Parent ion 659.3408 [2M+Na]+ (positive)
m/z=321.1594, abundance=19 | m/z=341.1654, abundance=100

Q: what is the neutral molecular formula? C15H24F2N2O3. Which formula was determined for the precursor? C30H48F4N4NaO6+. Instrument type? Bruker timsTOF Pro 2. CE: 60 eV. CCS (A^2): 244.3.
